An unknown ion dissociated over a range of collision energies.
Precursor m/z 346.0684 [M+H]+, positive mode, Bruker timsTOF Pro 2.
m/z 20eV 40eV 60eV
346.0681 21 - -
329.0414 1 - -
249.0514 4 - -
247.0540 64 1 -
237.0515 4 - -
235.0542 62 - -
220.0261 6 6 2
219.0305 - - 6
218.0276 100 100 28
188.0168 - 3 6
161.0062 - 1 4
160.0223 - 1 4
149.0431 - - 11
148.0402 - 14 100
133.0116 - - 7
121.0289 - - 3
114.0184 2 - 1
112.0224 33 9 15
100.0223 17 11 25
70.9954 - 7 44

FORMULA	C16H15N3O2S2
SMILES	C(CNCc1csc(-c2ccc3c(c2)OCO3)n1)c1nccs1
